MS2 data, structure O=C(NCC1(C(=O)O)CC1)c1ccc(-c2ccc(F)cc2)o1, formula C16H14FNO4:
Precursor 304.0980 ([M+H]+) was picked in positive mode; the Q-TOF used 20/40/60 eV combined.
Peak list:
strong (>30%): 133.046 189.035 286.088
medium (5-30%): 243.082
weak (<5%): 304.099
CCS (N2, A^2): 170.7
